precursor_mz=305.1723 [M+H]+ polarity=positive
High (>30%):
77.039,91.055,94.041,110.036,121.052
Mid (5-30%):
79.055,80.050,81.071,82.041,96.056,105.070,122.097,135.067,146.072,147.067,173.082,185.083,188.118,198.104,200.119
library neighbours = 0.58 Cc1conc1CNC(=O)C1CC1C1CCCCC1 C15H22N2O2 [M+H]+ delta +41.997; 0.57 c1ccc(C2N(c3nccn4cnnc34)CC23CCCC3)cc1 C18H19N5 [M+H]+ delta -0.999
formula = C14H20N6O2
rdbe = 8
name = [(3aS,7aR)-7a-(hydroxymethyl)-2-{[1,2,3,4]tetrazolo[1,5-a]pyrazin-8-yl}-octahydro-1H-isoindol-3a-yl]methanol
smiles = C1CCCC2(CO)CN(c3nccn4nnnc34)CC12CO
instrument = Bruker timsTOF Pro 2
collision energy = 60 eV
ccs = 171.9
